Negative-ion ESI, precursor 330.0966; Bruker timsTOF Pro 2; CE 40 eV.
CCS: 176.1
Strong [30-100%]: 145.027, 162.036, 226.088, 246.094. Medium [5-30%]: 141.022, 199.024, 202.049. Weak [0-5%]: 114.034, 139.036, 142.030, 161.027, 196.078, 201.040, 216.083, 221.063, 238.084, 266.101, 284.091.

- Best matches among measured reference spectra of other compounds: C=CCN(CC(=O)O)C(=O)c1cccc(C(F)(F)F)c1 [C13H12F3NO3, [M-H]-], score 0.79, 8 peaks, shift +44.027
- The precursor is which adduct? [M-H]-
- Deduce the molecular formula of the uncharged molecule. C15H16F3NO4
- Resolved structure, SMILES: O=C(O)CN(C(=O)c1cccc(C(F)(F)F)c1)C1CCOCC1
